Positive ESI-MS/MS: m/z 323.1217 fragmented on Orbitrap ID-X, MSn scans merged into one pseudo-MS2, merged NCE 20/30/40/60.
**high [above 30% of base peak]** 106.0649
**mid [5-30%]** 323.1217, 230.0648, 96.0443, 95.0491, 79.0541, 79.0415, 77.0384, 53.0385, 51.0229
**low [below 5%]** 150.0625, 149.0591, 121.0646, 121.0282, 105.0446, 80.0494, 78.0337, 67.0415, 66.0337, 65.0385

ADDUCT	[M+H]+
NEUTRAL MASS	322.1154
PRECURSOR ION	C14H14F3N6+
FRAGMENTS	230.0648 C8H7F3N5+; 106.0649 C7H8N+; 80.0494 C5H6N+; 78.0337 C5H4N+; 77.0384 C6H5+
FORMULA	C14H13F3N6
RDBE	10
GROUPS	pyridine; trifluoromethyl
SMILES	CN(CCc1ccncc1)c1ccc2nnc(C(F)(F)F)n2n1
